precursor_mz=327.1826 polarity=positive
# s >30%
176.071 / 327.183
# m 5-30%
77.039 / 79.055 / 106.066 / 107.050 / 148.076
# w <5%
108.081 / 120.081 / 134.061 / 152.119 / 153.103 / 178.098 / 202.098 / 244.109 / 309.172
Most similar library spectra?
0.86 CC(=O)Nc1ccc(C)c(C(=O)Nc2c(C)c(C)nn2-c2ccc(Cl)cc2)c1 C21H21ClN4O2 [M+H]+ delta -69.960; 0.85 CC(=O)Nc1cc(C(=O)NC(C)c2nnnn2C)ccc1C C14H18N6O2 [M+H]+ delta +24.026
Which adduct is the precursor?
[M+H]+
Neutral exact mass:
326.1743
Possible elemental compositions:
C13H25F3N4S (+0.4 ppm), C16H27N2O3P (-1.9 ppm), C9H24FN8O2P (+2.9 ppm), C18H22N4O2 (+3.2 ppm), C23H22N2 (-9.1 ppm); 32 CHNOPSFCl formulas within 10 ppm
Which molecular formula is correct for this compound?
C18H22N4O2
Fragment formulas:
176.071 C10H10NO2+; 148.076 C9H10NO+; 108.081 C7H10N+; 106.066 C7H8N+; 77.039 C6H5+
Putative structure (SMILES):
CC(=O)Nc1cc(C(=O)Nc2cnc(CC(C)C)nc2)ccc1C
Instrument:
Bruker timsTOF Pro 2
Energy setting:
stepped 20/40/60 eV
CCS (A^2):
190.2
